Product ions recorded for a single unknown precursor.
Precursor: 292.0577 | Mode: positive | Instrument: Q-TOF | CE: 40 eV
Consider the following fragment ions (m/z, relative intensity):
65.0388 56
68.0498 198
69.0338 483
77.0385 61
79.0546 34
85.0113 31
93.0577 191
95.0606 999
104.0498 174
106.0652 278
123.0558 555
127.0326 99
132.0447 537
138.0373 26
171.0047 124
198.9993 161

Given [M+H]+, one obtains M = 292.0577 - 1.0073 = 291.0504 Da.
Only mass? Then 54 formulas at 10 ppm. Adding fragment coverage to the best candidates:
C9H10FN3O7 +0.5 ppm, 96%
C6H10F4N5O2P -1.4 ppm, 96%
C13H13N3OS2 +1.4 ppm, 99%
C10H14FN3O2S2 -2.5 ppm, 99%
C12H9N3O6 +4.4 ppm, 93%
Parsimony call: C13H13N3OS2 (+1.4 ppm, RDBE 9) beats C10H14FN3O2S2, which covers the fragments equally but needs more heteroatom kinds.
Product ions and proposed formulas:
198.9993 C7H7N2OS2+, loss of C6H7N
132.0447 C8H6NO+, loss of C5H8N2S2
106.0652 C7H8N+, loss of C6H6N2OS2
104.0498 C7H6N+, loss of C6H8N2OS2
93.0577 C6H7N+, loss of C7H7N2OS2
Substructure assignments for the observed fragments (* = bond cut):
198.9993 *C(=O)CSc1nnc(C2CC2)s1
132.0447 *CC(=O)Nc1ccccc1
93.0577 *Nc1ccccc1
ID: O=C(CSc1nnc(C2CC2)s1)Nc1ccccc1  FORMULA: C13H13N3OS2
